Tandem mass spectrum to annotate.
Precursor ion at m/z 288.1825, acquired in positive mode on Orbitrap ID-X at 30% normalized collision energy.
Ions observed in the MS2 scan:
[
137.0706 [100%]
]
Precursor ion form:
[M+H]+
Mass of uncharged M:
287.1746
Major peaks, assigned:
137.0706 C7H9N2O+
Peak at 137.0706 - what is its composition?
C7H9N2O+
What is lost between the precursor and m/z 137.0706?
C8H13N3
What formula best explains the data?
C15H21N5O
Calc. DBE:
8
Putative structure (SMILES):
Cc1nn(C)c(C)c1C(=O)NCc1cccc(N(C)C)n1
